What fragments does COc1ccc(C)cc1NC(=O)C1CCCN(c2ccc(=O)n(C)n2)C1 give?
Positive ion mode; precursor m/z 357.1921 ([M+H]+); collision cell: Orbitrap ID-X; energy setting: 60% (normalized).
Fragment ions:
{68.0492:0.08 = C4H6N+, 111.0549:0.09 = C5H7N2O+, 138.0659:0.22 = C6H8N3O+, 152.0815:0.12 = C7H10N3O+, 163.0864:0.13 = C9H11N2O+, 164.0816:0.38 = C8H10N3O+, 192.1131:1.00 = C10H14N3O+}
